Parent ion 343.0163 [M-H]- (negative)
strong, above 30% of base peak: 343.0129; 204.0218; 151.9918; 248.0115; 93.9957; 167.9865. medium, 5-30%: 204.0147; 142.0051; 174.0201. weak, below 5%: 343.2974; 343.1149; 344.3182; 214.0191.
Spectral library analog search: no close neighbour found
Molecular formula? C13H13ClN2O5S
Structure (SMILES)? CNS(=O)(=O)c1cc(C(=O)Nc2ccc(Cl)cc2O)c(C)o1
MS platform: Bruker timsTOF Pro 2
Collision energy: 20 eV
CCS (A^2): 194.7
